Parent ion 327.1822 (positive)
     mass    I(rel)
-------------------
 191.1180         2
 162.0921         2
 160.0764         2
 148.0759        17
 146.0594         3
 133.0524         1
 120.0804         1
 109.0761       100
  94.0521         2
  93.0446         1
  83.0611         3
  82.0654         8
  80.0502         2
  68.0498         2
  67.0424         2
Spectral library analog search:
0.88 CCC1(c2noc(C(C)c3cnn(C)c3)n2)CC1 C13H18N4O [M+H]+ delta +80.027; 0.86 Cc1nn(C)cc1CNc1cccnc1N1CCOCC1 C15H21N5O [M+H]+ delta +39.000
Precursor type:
[M+H]+
Formulas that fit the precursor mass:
C15H23FN4O3 (-1.5 ppm), C18H22N4O2 (+2.0 ppm), C13H23ClN8 (+4.6 ppm), C12H24F2N4O4 (-5.0 ppm), C13H20F2N8 (-9.1 ppm); 33 CHNOPSFCl formulas within 10 ppm
State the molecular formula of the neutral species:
C18H22N4O2
Best-matching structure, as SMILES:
CC(C(=O)N1CC2CC(C1)c1cccc(=O)n1C2)c1cnn(C)c1
Which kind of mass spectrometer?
Bruker timsTOF Pro 2
Collision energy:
60 eV
